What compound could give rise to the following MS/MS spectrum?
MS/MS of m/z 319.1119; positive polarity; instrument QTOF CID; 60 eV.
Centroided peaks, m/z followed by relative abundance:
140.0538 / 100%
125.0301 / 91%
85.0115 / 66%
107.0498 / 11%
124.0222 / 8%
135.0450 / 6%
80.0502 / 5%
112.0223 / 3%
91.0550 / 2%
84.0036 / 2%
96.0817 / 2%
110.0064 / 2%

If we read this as [M+H]+, the neutral should be 319.1119 - 1.0073 = 318.1046 Da.
65 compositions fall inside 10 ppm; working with C16H18N2O3S (+2.5 ppm; RDBE 9).
Peak-by-peak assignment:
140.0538 C7H10NS+, loss of C9H9NO3
135.0450 C8H7O2+, loss of C8H12N2OS
125.0301 C6H7NS+, loss of C10H12NO3
124.0222 C6H6NS+, loss of C10H13NO3
112.0223 C5H6NS+, loss of C11H13NO3
107.0498 C7H7O+, loss of C9H12N2O2S
Result: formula C16H18N2O3S, SMILES CCc1nc(C(C)NC(=O)Cc2ccc(C(=O)O)cc2)cs1
